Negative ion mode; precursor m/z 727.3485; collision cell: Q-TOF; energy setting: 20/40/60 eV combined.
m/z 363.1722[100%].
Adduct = [2M-H]-
Formula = C22H24N2O3
Fragments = 363.1722 C22H23N2O3-
